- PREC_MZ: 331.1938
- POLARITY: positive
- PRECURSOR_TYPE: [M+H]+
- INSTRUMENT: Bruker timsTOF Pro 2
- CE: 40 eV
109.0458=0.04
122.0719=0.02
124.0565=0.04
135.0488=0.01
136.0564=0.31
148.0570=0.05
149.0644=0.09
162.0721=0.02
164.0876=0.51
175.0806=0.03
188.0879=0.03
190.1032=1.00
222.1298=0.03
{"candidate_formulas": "C17H28ClFN2O (-2.7 ppm), C18H23FN4O (+2.8 ppm), C10H22N10O3 (-3.4 ppm), C14H28F2O6 (+3.4 ppm); 28 CHNOPSFCl formulas within 10 ppm", "formula": "C18H23FN4O", "diagnostic_ions": "109.0458 = fluorobenzyl", "smiles": "COC1CCN(c2ccc(F)cc2CN(C)c2ncccn2)CC1"}
